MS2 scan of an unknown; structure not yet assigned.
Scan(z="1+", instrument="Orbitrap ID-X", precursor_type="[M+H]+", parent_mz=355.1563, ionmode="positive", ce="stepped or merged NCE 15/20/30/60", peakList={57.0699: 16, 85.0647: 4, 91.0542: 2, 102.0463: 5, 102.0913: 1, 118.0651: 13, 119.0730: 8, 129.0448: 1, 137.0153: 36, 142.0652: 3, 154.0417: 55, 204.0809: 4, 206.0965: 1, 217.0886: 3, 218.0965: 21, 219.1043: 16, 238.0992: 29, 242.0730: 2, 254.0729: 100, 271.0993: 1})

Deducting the [M+H]+ adduct from the precursor gives 355.1563 - 1.0073 = 354.1490 Da.
Elemental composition C21H23ClN2O (-2.4 ppm, RDBE 11), picked from 34 formulas within 5 ppm.
Diagnostic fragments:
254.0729 C16H13ClN+, loss of C5H11NO
238.0992 C13H17ClNO+, loss of C8H7N
219.1043 C16H13N+, loss of C5H11ClNO
218.0965 C16H12N+, loss of C5H12ClNO
154.0417 C8H9ClN+, loss of C13H15NO
137.0153 C8H6Cl+, loss of C13H18N2O
119.0730 C8H9N+, loss of C13H15ClNO
118.0651 C8H8N+, loss of C13H16ClNO
57.0699 C4H9+, loss of C17H15ClN2O; butyl cation
Bond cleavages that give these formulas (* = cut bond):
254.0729 *CC(c1ccccc1Cl)c1c[nH]c2ccccc12
238.0992 *C(CNC(=O)CC(C)C)c1ccccc1Cl
219.1043 *CC(c1ccccc1*)c1c[nH]c2ccccc12
218.0965 *CC(c1ccccc1*)c1c[nH]c2ccccc12
In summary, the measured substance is Clc1ccccc1C(CNC(=O)CC(C)C)c1c[nH]c2ccccc12, of composition C21H23ClN2O.
